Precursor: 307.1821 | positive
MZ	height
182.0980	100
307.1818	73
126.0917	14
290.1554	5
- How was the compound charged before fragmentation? [M+H]+
- Formula: C17H23FN2O2
- Fragment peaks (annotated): 290.1554 C17H21FNO2+; 182.0980 C10H13FNO+; 126.0917 C7H12NO+
- What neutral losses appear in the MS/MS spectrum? H3N (ammonia) to 290.1554
- Note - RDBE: 7
- Anyone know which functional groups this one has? amide; primary amine; benzene ring; morpholine; aryl fluoride
- Inferred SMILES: NC1CCCC(C(=O)N2CCOC(c3ccccc3F)C2)C1
- Which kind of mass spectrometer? Bruker timsTOF Pro 2
- Collision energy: 20 eV
- Collision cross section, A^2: 175.0
